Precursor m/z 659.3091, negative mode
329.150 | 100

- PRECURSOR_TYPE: [2M-H]-
- Which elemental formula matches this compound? C18H22N2O4
- Instrument: Bruker timsTOF Pro 2
- CE: 20 eV
- Collision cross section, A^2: 258.9
